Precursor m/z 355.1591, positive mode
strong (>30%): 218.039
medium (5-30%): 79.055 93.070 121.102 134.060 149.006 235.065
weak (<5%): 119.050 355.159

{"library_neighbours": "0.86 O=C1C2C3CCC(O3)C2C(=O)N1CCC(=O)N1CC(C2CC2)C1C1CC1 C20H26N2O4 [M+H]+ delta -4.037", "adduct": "[M+H]+", "neutral_mass": "354.1514", "candidate_formulas": "C19H22N4OS (+1.1 ppm), C11H18N10O4 (+1.6 ppm), C17H27N2O2PS (-3.6 ppm); 66 CHNOPSFCl formulas within 10 ppm", "formula": "C19H22N4OS", "fragments": "235.065 C10H11N4OS+, 218.039 C10H8N3OS+, 149.006 C8H5OS+, 134.060 C8H8NO+, 121.102 C9H13+, 93.070 C7H9+, 79.055 C6H7+", "rdbe": "11", "smiles": "O=C(c1ccc(CSc2nnc[nH]2)cc1)N1CC2(CCC2)C1C1CC1", "instrument": "Bruker timsTOF Pro 2", "collision_energy": "20 eV", "ccs": "193.6"}
